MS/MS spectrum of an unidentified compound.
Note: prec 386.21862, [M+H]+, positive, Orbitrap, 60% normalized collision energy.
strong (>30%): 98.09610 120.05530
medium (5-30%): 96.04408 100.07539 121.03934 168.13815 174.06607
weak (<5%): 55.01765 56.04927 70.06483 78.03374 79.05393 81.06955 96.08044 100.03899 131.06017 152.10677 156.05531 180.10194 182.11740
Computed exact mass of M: 385.2114. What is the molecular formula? C20H27N5O3. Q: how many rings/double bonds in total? 10. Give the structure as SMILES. O=C(CCc1nc(-c2ccccn2)no1)N1CCC(CN2CCOCC2)CC1.
